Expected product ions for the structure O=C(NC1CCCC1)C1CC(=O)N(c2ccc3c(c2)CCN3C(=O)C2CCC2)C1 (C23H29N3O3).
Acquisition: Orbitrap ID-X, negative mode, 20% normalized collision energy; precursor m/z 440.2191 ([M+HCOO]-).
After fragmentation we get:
mz = [44.9976, 149.0962, 166.0864, 290.1249];
intensity = [100.0, 6.6, 40.9, 8.1];
